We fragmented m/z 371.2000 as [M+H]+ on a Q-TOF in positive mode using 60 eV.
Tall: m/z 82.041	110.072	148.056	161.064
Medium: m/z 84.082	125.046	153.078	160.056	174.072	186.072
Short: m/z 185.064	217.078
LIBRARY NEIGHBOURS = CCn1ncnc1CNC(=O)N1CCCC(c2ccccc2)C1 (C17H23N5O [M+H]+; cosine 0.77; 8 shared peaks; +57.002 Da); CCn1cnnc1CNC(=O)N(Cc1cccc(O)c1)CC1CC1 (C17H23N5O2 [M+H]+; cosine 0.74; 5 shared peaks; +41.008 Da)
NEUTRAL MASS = 370.1917
FORMULA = C19H23FN6O
PRECURSOR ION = C19H24FN6O+
FRAGMENTS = 174.072 C11H9FN+; 161.064 C10H8FN+; 153.078 C6H9N4O+; 148.056 C9H7FN+; 110.072 C5H8N3+
SMILES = CCn1ncnc1CNC(=O)N1CCC(c2c[nH]c3ccc(F)cc23)CC1
